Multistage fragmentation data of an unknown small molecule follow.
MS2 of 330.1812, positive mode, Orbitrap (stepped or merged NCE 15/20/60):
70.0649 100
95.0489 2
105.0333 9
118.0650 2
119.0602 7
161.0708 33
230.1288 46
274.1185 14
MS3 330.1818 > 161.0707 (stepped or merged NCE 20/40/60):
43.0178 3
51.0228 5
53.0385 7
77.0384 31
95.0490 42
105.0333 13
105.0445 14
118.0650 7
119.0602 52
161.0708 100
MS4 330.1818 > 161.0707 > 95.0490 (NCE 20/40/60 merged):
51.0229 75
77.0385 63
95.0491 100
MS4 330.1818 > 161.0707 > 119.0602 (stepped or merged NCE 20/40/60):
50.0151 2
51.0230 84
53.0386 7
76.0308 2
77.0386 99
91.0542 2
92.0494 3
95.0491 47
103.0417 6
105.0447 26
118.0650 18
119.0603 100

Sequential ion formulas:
C18H24N3O3+ -(C9H15NO2)-> C9H9N2O+ -(C3H2N2)-> C6H7O+
C18H24N3O3+ -(C9H15NO2)-> C9H9N2O+ -(C2H2O)-> C7H7N2+
1. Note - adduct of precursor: [M+H]+
2. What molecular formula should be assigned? C18H23N3O3
3. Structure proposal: CC(C)(C)OC(=O)N1CCCC1Cc1nnc(-c2ccccc2)o1
